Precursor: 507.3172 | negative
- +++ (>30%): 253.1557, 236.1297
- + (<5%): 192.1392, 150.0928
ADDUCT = [2M-H]-
FORMULA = C13H22N2O3
RDBE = 4
NAME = (2S)-2-amino-4-{3-methyl-2-azaspiro[4.4]nonan-2-yl}-4-oxobutanoic acid
SMILES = CC1CC2(CCCC2)CN1C(=O)CC(N)C(=O)O
INSTRUMENT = Bruker timsTOF Pro 2
COLLISION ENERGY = stepped 20/40/60 eV
CCS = 220.8
